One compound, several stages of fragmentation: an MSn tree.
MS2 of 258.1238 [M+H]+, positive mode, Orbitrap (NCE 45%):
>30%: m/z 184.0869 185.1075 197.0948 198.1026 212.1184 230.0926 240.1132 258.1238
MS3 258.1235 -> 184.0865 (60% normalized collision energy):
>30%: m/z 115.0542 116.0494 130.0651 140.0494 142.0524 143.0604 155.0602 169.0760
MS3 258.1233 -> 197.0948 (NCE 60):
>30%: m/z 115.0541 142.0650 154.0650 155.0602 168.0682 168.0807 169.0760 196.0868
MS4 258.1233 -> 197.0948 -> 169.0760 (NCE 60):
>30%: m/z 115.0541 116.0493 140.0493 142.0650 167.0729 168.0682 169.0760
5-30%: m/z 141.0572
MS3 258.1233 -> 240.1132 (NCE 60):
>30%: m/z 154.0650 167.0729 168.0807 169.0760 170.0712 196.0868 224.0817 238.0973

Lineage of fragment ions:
C14H16N3O2+ -(C3H6O2)-> C11H10N3+
C14H16N3O2+ -(C2H5O2)-> C12H11N3+ -(CH2N)-> C11H9N2+
C14H16N3O2+ -(H2O)-> C14H14N3O+
So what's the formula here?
C14H15N3O2
Structure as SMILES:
Cn1nc(C2CC2)c2c(C(=O)O)cc(C3CC3)nc21
